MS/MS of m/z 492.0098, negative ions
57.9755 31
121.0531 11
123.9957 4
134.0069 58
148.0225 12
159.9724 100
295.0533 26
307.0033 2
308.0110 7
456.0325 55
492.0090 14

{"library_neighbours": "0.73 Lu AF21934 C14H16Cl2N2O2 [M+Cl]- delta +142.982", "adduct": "[M+Cl]-", "neutral_mass": "457.0419", "candidate_formulas": "C22H14Cl2FN3O3 (+1.7 ppm), C14H12ClF4N5O6 (-1.8 ppm), C22H17Cl2N3O2S (-3.2 ppm), C15H15F3NO10P (+4.0 ppm); 182 CHNOPSFCl formulas within 5 ppm", "formula": "C22H17Cl2N3O2S", "fragments": "456.0325 C22H16Cl2N3O2S-; 159.9724 C6H4Cl2N-; 148.0225 C8H6NS-; 134.0069 C7H4NS-; 123.9957 C6H3ClN-", "groups": "urea, benzene ring, thiazole, aryl chloride", "smiles": "Cc1cc(OCc2nc3ccccc3s2)ccc1NC(=O)Nc1ccc(Cl)c(Cl)c1", "name": "diflapolin", "instrument": "Orbitrap ID-X, MSn scans merged into one pseudo-MS2", "collision_energy": "NCE 15/20/40/60 merged"}
